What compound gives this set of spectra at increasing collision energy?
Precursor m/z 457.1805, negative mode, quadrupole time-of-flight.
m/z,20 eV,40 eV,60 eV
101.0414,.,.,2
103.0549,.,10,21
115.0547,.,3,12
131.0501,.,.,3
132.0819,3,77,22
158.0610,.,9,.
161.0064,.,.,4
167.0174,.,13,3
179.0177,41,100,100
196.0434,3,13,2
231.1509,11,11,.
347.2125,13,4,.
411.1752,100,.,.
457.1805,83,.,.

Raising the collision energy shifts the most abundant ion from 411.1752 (C23H27N2O3S-) to 179.0177 (C9H7O2S-).
- Which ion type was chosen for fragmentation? [M+HCOO]-
- Which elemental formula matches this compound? C23H28N2O3S
- Proposed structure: c1ccc2c(c1)C(CNC(=O)NC1CCCC(c3ccccc3)CC1)CS2(=O)=O
- Give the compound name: 3-[(1,1-dioxo-2,3-dihydro-1lambda6-benzothiophen-3-yl)methyl]-1-(4-phenylcycloheptyl)urea
